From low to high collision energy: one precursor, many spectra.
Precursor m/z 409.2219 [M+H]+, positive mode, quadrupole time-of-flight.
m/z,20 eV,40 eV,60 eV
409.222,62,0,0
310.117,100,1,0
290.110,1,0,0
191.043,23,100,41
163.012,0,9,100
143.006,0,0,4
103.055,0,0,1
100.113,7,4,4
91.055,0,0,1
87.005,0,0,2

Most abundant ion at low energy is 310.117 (C15H15F3N3O+); at high energy it is 163.012 (C5H2F3N2O+).
Write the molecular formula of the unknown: C21H27F3N4O. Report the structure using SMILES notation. CCn1cc(C(=O)NCC(c2ccccc2)N2CCC(C)CC2)c(C(F)(F)F)n1.
